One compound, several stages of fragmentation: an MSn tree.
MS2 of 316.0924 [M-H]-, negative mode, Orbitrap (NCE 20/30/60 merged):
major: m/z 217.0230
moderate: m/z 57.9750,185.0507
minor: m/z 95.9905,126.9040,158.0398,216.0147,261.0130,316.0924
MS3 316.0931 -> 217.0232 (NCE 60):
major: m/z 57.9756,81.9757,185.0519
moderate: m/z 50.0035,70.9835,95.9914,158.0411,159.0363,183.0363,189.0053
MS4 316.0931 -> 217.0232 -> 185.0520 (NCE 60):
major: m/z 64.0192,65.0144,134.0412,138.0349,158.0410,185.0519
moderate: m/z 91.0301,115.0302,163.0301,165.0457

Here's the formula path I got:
C16H15FN3OS- -(C5H9NO)-> C11H6FN2S- -(S)-> C11H6FN2-
Q: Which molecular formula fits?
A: C16H16FN3OS
Q: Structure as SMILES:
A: CC(C)(C)NC(=O)c1csc2nc(-c3ccc(F)cc3)cn12
